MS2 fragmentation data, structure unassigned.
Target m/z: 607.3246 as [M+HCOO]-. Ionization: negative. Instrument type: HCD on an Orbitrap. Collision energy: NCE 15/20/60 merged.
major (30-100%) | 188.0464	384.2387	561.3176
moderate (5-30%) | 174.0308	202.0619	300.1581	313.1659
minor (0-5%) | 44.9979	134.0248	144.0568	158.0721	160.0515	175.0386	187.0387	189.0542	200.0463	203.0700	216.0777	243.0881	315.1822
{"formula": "C31H42N6O4", "smiles": "COc1cc2c(N3CCN(C(=O)Nc4ccc(OC(C)C)cc4)CC3)ncnc2cc1OCCCN1CCCCC1", "name": "Tandutinib"}
